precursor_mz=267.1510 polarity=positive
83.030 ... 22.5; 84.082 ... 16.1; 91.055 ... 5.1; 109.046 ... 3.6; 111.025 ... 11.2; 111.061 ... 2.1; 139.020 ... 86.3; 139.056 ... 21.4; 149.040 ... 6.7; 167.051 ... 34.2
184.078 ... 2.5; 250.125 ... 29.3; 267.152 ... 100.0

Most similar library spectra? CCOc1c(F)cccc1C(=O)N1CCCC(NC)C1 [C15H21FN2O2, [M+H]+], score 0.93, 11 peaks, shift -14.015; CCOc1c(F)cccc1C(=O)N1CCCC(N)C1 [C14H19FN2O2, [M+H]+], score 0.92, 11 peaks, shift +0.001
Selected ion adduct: [M+H]+
Q: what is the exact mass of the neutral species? 266.1431
Neutral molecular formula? C14H19FN2O2
What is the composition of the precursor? C14H20FN2O2+
Enter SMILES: CCOc1c(F)cccc1C(=O)NCC1CCCN1
Instrument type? Bruker timsTOF Pro 2
Energy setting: 20/40/60 eV combined
Collision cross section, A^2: 161.5
